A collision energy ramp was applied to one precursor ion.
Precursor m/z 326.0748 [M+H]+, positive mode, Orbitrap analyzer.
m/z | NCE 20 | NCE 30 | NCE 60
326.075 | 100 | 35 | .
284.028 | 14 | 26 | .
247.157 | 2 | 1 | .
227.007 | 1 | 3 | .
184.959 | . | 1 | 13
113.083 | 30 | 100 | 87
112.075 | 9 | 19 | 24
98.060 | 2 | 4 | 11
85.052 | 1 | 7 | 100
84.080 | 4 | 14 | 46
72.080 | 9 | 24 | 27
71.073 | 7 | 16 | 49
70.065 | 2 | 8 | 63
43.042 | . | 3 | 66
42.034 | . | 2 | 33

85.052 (C4H7NO+) becomes the base peak at high energy, while 326.075 (C15H21BrNO2+) holds that role at low energy.
{"fragments": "284.028 C12H15BrNO2+, 184.959 C7H6BrO+, 113.083 C6H11NO+, 112.075 C6H10NO+, 98.060 C5H8NO+, 85.052 C4H7NO+, 84.080 C5H10N+, 72.080 C4H10N+", "formula": "C15H20BrNO2", "smiles": "CC(C)c1ccc(OCC(=O)N2CCCC2)c(Br)c1"}
